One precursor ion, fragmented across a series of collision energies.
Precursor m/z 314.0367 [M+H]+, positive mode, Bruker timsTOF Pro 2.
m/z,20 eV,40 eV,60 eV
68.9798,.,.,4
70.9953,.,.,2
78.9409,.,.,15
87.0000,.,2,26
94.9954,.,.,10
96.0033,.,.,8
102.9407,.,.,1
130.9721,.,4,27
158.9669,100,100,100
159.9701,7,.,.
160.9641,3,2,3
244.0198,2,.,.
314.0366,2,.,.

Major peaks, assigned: 158.9669 C6H4ClOS+; 130.9721 C5H4ClS+. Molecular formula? C12H12ClN3O3S. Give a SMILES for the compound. Cc1csc(C(=O)N2CCOCC2c2ncon2)c1Cl.
